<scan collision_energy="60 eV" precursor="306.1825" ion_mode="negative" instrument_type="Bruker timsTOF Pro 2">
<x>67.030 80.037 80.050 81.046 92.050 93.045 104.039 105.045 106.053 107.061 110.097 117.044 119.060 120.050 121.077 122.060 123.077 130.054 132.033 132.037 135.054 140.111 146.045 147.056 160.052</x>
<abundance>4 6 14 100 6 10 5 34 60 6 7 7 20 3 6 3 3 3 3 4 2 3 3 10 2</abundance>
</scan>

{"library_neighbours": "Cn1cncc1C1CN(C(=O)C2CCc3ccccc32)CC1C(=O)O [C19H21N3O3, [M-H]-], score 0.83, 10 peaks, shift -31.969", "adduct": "[M-H]-", "formula": "C16H25N3O3", "fragments": "106.053 C6H6N2-, 105.045 C6H5N2-, 81.046 C4H5N2-", "smiles": "CC(C)CC(CNC(=O)C1CC1c1cncn1C)CC(=O)O"}
